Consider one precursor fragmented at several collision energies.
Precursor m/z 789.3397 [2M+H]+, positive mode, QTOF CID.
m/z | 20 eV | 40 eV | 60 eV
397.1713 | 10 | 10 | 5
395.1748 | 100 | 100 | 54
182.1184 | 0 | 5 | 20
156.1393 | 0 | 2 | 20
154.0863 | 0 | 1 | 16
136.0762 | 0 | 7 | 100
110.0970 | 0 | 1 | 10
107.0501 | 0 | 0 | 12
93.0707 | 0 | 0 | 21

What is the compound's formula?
C20H27ClN2O4
Can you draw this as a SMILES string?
CCOC1CC2(CCN(C(=O)NCCc3cc(Cl)c4c(c3)OCCO4)C2)C1
Which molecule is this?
N-[2-(8-chloro-2,3-dihydro-1,4-benzodioxin-6-yl)ethyl]-2-ethoxy-6-azaspiro[3.4]octane-6-carboxamide
